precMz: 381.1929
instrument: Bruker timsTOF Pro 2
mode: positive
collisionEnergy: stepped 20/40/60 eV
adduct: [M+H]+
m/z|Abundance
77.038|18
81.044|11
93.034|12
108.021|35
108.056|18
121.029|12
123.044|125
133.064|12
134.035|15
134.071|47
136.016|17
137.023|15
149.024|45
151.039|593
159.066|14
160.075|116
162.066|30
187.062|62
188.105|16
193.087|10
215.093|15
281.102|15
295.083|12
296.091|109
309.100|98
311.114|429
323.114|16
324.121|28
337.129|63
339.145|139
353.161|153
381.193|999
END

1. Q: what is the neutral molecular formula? C21H24N4O3
2. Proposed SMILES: CC(C)Oc1ccc(C(=O)Nc2ccc3nnc(C4CCC4)n3c2)cc1OC
3. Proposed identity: N-{3-cyclobutyl-[1,2,4]triazolo[4,3-a]pyridin-6-yl}-3-methoxy-4-(propan-2-yloxy)benzamide
